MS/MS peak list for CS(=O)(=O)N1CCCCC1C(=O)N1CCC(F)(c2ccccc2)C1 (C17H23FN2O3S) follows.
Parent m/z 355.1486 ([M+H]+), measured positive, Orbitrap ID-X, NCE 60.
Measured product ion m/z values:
<pre>
- [56.0493,4%] = C3H6N+
- [83.0727,6%] = C5H9N+
- [84.0805,100%] = C5H10N+
- [146.0964,6%] = C10H12N+
- [162.0583,54%] = C6H12NO2S+
</pre>
